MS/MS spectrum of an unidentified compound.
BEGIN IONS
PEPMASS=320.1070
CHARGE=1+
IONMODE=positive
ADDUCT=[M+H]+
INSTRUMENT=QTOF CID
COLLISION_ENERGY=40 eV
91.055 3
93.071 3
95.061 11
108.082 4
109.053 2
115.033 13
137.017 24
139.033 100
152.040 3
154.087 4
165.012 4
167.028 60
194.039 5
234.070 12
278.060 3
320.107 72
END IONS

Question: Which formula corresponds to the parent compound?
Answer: C15H17N3O3S
Question: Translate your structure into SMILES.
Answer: Cc1cn2cc(C(=O)N3CC(C(=O)O)C(C4CC4)C3)sc2n1
